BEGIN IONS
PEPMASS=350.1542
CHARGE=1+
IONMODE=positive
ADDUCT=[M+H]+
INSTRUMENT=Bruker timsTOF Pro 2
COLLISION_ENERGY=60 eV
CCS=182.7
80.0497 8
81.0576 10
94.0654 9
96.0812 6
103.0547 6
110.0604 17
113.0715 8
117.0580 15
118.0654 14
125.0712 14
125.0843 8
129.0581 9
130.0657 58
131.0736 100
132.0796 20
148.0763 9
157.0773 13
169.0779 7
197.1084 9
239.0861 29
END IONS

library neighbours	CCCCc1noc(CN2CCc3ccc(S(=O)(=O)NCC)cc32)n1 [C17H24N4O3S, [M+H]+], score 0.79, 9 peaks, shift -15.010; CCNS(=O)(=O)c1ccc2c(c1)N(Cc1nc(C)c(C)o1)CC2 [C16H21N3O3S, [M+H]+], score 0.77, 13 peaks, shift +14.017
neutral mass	349.1460
formula	C17H23N3O3S
rdbe	8
smiles	CCNS(=O)(=O)c1ccc2c(c1)N(Cc1ncc(C(C)C)o1)CC2
